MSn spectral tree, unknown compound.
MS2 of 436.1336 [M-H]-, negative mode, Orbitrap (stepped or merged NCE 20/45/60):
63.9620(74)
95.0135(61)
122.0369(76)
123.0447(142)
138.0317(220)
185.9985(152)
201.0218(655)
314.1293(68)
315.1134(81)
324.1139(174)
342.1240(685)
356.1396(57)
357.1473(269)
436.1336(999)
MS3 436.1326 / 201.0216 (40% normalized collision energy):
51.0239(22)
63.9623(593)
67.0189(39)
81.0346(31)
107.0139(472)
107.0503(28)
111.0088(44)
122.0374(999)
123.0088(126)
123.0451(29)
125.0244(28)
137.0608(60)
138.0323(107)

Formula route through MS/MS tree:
C23H22N3O4S-, minus C15H13N3 gives C8H9O4S-
formula: C23H23N3O4S
smiles: COc1ccc(S(=O)(=O)Nc2cc(-c3cn4ccc(C)cc4n3)ccc2C)cc1OC
name: 3,4-DIMETHOXY-N-(2-METHYL-5-{7-METHYLIMIDAZO[1,2-A]PYRIDIN-2-YL}PHENYL)BENZENE-1-SULFONAMIDE
